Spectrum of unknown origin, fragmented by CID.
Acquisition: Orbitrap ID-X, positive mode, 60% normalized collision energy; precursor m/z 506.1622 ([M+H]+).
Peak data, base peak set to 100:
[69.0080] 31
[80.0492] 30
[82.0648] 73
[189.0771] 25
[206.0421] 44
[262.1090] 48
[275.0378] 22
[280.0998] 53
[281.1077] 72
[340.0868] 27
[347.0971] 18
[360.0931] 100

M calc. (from [M+H]+): 506.1622 - 1.0073 = 505.1549 Da
Of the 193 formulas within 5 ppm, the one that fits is C21H24FN7O5S (+1.1 ppm, RDBE 13).
Peak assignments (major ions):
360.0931 C16H15FN5O2S+, loss of C5H10N2O3
347.0971 C16H16FN4O2S+, loss of C5H9N3O3
189.0771 C9H9N4O+, loss of C12H16FN3O4S
82.0648 C5H8N+, loss of C16H17FN6O5S
80.0492 C5H6N+, loss of C16H19FN6O5S
69.0080 C2HN2O+, loss of C19H24FN5O4S
Substructures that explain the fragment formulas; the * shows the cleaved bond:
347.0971 *c1c(Nc2ccc(S(C)(=O)=O)cc2F)ncnc1N1CCC(*)CC1
82.0648 *C1CCN(*)CC1
80.0492 *C1CCN(*)CC1
69.0080 *c1noc(*)n1
What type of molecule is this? Benzenoids > Benzene and substituted derivatives > Benzenesulfonyl compounds
Note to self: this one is CC(C)c1noc(C2CCN(c3ncnc(Nc4ccc(S(C)(=O)=O)cc4F)c3[N+](=O)[O-])CC2)n1, C21H24FN7O5S.
Similar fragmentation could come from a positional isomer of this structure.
